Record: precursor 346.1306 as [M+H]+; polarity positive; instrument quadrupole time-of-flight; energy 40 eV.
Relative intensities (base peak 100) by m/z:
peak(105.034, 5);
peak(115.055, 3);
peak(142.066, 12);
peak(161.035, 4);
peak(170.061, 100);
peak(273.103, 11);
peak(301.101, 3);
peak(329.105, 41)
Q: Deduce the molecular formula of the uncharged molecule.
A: C19H15N5O2
Q: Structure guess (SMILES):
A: Cc1ccc2cc(C(=O)Nc3ccc4[nH]nc(C(N)=O)c4c3)ccc2n1
